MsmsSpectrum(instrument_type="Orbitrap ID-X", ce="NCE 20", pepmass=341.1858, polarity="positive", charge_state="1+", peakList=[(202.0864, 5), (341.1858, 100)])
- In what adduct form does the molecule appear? [M+H]+
- Molecular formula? C20H24N2O3
- What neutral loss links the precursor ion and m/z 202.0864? C8H13NO
- Which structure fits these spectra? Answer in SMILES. COc1ccc2nc(C)c(C(=O)N3CCOCC4(CCC4)C3)cc2c1
